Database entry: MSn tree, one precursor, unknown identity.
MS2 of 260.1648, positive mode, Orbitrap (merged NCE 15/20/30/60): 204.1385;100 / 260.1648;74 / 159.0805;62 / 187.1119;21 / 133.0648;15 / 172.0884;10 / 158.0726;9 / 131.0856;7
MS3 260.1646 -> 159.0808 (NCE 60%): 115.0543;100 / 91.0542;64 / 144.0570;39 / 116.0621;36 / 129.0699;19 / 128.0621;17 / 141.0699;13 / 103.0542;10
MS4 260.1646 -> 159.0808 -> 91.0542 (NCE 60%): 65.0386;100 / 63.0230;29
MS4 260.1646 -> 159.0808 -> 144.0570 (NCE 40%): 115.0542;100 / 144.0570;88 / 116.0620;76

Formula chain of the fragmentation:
C16H22NO2+ -(C5H11NO)-> C11H11O+ -(C4H4O)-> C7H7+
C16H22NO2+ -(C5H11NO)-> C11H11O+ -(CH3)-> C10H8O+
Anyone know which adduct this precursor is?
[M+H]+
From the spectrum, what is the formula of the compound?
C16H21NO2
Likely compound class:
Benzenoids > Indanes
Proper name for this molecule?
Ramelteon
Structure, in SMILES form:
CCC(=O)NCCC1CCc2ccc3c(c21)CCO3
